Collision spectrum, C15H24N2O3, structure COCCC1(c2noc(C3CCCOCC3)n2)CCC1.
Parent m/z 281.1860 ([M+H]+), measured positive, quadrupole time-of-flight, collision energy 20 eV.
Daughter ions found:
**intense (over 30%)** 155.1182,249.1602,281.1864
**moderate (5 to 30%)** 81.0703,123.0921,127.0773,138.0918,221.1289
**faint (up to 5%)** 99.0808
Ion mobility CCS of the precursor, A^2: 161.9
